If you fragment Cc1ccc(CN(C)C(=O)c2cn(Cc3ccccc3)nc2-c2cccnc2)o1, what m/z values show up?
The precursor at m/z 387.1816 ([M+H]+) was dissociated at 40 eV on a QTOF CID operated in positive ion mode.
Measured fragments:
91.0545 ... 289 C7H7+
95.0494 ... 999 C6H7O+
236.1184 ... 34 C15H14N3+
262.0984 ... 309 C16H12N3O+
264.1141 ... 220 C16H14N3O+
291.1242 ... 72 C17H15N4O+
293.1399 ... 271 C17H17N4O+
387.1812 ... 30 C23H23N4O2+
CCS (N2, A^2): 198.6
